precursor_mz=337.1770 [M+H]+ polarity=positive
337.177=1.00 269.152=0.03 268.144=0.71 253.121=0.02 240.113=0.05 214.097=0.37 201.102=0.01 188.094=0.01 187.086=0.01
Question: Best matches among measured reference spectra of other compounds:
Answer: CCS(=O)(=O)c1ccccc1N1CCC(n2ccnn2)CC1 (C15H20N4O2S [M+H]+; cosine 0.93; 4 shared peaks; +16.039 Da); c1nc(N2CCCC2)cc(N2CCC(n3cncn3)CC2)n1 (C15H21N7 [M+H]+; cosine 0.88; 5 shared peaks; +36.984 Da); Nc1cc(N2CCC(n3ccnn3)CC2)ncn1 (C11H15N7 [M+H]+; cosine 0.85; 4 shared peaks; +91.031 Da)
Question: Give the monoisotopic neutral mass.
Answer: 336.1699
Question: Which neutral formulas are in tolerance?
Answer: C10H21F5N6O (+0.1 ppm), C18H20N6O (-0.4 ppm), C17H24N2O5 (+3.6 ppm), C17H33ClS2 (-4.5 ppm); 20 CHNOPSFCl formulas within 5 ppm
Question: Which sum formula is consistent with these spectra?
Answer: C18H20N6O
Question: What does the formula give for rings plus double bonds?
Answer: 12
Question: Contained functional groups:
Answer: methoxy; benzene ring; piperidine
Question: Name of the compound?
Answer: 3-(2-methoxyphenyl)-6-[4-(1H-1,2,3-triazol-1-yl)piperidin-1-yl]pyridazine
Question: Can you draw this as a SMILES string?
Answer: COc1ccccc1-c1ccc(N2CCC(n3ccnn3)CC2)nn1
Question: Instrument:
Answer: Orbitrap ID-X
Question: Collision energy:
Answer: 20% (normalized)
